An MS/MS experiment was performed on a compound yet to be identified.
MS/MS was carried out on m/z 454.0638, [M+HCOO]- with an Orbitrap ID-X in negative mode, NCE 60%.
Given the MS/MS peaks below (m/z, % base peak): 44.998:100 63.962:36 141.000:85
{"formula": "C18H19NO6S2", "groups": "secondary amine; benzene ring", "smiles": "O=S1(=O)CC(NCc2ccc3c(c2)OCO3)C(S(=O)(=O)c2ccccc2)C1"}
